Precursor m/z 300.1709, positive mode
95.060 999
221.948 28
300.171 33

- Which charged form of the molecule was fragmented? [M+H]+
- Which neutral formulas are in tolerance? C9H23ClFN7O (-0.1 ppm), C17H21N3O2 (+0.8 ppm), C10H21N9S (-1.5 ppm), C14H22FN3O3 (-3.0 ppm), C12H22ClN7 (+3.7 ppm); 11 CHNOPSFCl formulas within 5 ppm
- Write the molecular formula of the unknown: C17H21N3O2
- Parent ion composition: C17H22N3O2+
- Elucidated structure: Cn1cc(CNCC2CCCc3ccc(C(=O)O)cc32)cn1
- Chemical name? 8-({[(1-methyl-1H-pyrazol-4-yl)methyl]amino}methyl)-5,6,7,8-tetrahydronaphthalene-2-carboxylic acid
- Instrument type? Orbitrap ID-X
- Energy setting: NCE 15
